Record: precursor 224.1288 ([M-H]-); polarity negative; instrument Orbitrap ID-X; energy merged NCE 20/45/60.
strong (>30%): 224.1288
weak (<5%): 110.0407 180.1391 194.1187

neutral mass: 225.1365
candidate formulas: C10H21F2NS (-0.9 ppm), C12H19NO3 (-1.9 ppm), C7H20ClN5O (+1.9 ppm), C6H20N5O2P (+2.7 ppm)
formula: C12H19NO3
smiles: CC1CCC(N2CC(C(=O)O)CC2=O)CC1
